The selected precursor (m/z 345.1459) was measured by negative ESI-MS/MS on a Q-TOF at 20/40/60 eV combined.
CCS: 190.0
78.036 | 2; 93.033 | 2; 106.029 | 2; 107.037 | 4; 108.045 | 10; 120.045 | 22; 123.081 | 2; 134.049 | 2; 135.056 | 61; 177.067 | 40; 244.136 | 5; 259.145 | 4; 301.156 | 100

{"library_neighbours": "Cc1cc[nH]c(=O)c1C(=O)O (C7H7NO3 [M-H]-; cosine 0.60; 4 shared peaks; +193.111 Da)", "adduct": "[M-H]-", "neutral_mass": "346.1529", "candidate_formulas": "C18H22N2O5 (+0.9 ppm), C16H27O6P (-3.9 ppm), C13H22F4N2O4 (+4.6 ppm), C11H19FN8O4 (+5.3 ppm), C20H24FO2P (+9.8 ppm); 68 CHNOPSFCl formulas within 10 ppm", "formula": "C18H22N2O5", "fragments": "301.156 C17H21N2O3-; 177.067 C9H9N2O2-; 135.056 C7H7N2O-; 120.045 C7H6NO-; 108.045 C6H6NO-", "smiles": "CN1C(=O)COc2ccc(NC(=O)C3(C(=O)O)C(C)(C)C3(C)C)cc21"}
